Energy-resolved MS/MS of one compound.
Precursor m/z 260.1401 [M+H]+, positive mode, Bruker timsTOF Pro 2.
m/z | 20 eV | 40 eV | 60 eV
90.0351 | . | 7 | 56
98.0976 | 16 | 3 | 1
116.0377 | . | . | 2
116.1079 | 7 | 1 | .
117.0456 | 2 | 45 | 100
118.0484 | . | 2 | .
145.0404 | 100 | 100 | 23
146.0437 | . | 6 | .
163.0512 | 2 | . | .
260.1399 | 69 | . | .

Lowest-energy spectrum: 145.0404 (C8H5N2O+) on top. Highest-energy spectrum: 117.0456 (C7H5N2+) on top.
- Give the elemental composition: C14H17N3O2
- Predicted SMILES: CC1C(O)CCCN1C(=O)c1cc2cccnc2[nH]1
